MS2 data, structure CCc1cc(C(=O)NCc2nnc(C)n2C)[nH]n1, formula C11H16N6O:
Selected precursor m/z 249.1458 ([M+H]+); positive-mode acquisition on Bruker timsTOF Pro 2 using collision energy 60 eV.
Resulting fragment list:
67.030  4; 80.037  5; 98.072  39; 108.032  12; 110.072  14
123.056  100
Collision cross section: 161.5
